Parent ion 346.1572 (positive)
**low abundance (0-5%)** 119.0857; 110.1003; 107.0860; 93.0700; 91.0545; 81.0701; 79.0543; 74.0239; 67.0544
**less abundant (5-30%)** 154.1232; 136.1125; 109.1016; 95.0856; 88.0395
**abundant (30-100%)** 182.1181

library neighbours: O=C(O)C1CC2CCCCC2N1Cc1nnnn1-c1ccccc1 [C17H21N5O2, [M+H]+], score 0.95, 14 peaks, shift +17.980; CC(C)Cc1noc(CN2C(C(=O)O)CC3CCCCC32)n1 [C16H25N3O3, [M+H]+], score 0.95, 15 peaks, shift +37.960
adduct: [M+H]+
candidate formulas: C18H20FN3O3 (+3.1 ppm), C11H23N9S2 (-5.4 ppm), C15H24FN3O3S (-6.7 ppm), C13H20F5N3O2 (+6.8 ppm); 58 CHNOPSFCl formulas within 10 ppm
formula: C18H20FN3O3
fragments: 182.1181 C10H16NO2+; 154.1232 C9H16NO+; 136.1125 C9H14N+; 109.1016 C8H13+; 88.0395 C3H6NO2+
groups: carboxylic acid; tertiary amine; benzene ring; pyrrolidine; aryl fluoride
smiles: O=C(O)C1CC2CCCCC2N1Cc1nc(-c2ccc(F)cc2)no1
name: 1-{[3-(4-fluorophenyl)-1,2,4-oxadiazol-5-yl]methyl}-octahydro-1H-indole-2-carboxylic acid
instrument: Bruker timsTOF Pro 2
collision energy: 40 eV
ccs: 182.7
